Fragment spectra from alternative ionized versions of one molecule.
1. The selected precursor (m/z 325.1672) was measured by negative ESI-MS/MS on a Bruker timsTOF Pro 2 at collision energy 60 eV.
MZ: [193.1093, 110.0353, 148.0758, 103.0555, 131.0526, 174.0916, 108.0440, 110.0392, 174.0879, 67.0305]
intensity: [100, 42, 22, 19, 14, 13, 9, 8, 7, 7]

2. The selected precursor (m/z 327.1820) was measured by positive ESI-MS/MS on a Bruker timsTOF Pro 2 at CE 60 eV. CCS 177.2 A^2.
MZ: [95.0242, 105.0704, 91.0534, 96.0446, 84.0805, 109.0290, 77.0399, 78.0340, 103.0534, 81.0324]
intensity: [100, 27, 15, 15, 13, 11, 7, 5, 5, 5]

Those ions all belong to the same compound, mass 326.1745 from 325.1672 as [M-H]-, 326.1747 from 327.1820 as [M+H]+.
Which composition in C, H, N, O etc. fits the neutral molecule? C18H22N4O2. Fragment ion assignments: from the [M-H]- precursor, 193.1093 C9H13N4O-; 174.0916 C11H12NO-; 148.0758 C9H10NO-; 110.0353 C4H4N3O-; 103.0555 C8H7-. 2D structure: O=C(CCc1ccccc1)NC1CCN(C(=O)c2cc[nH]n2)CC1. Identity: 3-phenyl-N-[1-(1H-pyrazole-3-carbonyl)piperidin-4-yl]propanamide.
